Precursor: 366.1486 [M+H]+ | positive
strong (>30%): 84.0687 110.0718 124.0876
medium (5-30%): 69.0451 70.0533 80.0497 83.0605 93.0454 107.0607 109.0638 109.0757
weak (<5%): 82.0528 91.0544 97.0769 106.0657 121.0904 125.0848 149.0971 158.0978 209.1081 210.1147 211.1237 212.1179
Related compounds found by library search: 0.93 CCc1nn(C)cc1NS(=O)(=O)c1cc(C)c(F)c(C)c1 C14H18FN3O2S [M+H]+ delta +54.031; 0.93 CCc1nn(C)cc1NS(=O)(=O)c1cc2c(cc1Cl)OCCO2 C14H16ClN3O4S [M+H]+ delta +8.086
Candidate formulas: C15H17F2N7O2 (+0.4 ppm), C17H23N3O4S (+1.1 ppm), C16H28ClNO4S (-3.9 ppm), C14H27N3O4S2 (-8.1 ppm); 81 CHNOPSFCl formulas within 10 ppm
What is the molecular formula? C17H23N3O4S
Which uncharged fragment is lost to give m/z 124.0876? C11H14O4S
Functional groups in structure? carboxylic acid; sulfonamide; benzene ring; pyrazole
Which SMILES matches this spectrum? CCc1nn(C)cc1NS(=O)(=O)c1c(C)cc(C)c(CC(=O)O)c1C
MS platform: Bruker timsTOF Pro 2
Which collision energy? 60 eV
CCS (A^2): 178.5
